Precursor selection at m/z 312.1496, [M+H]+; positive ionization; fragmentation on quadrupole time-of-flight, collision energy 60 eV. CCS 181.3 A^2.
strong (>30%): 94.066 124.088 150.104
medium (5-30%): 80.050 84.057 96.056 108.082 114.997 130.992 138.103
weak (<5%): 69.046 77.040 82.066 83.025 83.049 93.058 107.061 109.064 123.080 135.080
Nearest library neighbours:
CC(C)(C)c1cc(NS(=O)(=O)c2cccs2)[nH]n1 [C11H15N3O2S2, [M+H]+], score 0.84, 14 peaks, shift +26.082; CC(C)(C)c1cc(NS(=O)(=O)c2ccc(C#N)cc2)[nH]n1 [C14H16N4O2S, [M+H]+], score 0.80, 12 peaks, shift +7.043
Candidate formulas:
C13H21N5O2S (+2.3 ppm), C10H19F6N3O (-2.9 ppm), C18H18FN3O (-3.4 ppm), C14H22N3O3P (+7.9 ppm), C16H23FNO2P (-8.7 ppm); 28 CHNOPSFCl formulas within 10 ppm
Neutral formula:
C13H21N5O2S
double_bond_equivalents:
6
Give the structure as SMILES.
C(C)(C)(C)c1cc(NS(=O)(=O)c2cnn(C(C)C)c2)[nH]n1
